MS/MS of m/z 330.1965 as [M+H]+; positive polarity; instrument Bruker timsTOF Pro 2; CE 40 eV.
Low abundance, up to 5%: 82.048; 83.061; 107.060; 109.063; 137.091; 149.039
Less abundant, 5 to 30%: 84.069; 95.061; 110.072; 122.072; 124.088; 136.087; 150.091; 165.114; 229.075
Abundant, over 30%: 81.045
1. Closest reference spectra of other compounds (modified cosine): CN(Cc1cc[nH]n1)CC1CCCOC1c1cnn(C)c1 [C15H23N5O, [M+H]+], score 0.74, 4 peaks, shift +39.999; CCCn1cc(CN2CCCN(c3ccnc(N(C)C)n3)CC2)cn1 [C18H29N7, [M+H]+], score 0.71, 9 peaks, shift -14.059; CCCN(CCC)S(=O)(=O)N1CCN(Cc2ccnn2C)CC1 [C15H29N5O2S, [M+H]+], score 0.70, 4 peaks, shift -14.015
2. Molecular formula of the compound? C14H27N5O2S
3. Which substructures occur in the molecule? tertiary amine; sulfonamide; piperazine; pyrazole
4. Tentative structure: CCCN(CCC)S(=O)(=O)N1CCN(Cc2ccn[nH]2)CC1
